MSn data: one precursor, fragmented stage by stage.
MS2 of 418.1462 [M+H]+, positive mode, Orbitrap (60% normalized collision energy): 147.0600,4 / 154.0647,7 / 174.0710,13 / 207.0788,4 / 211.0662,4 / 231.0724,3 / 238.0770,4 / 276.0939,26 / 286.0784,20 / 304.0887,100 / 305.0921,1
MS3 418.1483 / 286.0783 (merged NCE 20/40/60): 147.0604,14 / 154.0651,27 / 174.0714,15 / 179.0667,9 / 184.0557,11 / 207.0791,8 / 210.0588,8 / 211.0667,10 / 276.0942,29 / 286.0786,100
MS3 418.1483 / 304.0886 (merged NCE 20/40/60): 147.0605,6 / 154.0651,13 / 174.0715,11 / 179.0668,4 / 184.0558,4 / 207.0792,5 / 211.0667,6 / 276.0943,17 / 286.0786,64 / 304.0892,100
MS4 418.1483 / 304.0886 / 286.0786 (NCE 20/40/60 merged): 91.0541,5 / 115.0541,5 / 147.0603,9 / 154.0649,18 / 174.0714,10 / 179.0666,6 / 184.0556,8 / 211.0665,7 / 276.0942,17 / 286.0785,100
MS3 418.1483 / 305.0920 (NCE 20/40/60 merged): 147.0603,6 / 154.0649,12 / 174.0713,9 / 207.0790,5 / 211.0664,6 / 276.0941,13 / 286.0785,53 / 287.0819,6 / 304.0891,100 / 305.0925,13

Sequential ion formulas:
C23H18F2N5O+, minus C8H8N2 gives C15H10F2N3O+
Best-fit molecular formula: C23H17F2N5O
Structure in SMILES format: c1cccc2nc(C)n(C(=O)c3cnn4c(C(F)F)cc(-c5ccc(C)cc5)nc34)c12
